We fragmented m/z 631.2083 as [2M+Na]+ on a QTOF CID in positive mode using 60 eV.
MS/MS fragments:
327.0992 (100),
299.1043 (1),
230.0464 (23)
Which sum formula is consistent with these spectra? C12H20N2O5S. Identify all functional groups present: carboxylic acid; amide; sulfonamide; piperidine; pyrrolidine. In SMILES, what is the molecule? CS(=O)(=O)N1CCCC(C(=O)N2CCCC2C(=O)O)C1. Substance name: 1-(1-methanesulfonylpiperidine-3-carbonyl)pyrrolidine-2-carboxylic acid.
